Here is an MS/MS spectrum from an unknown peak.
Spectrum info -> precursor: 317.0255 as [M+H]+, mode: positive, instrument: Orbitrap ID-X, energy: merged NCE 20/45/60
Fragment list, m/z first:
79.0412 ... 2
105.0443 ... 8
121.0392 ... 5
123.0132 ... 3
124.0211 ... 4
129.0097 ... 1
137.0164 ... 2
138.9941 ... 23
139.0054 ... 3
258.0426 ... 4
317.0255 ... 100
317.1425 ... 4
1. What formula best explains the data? C14H9ClN4OS
2. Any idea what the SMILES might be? O=C(Nc1nnc(-c2cccnc2)s1)c1ccc(Cl)cc1
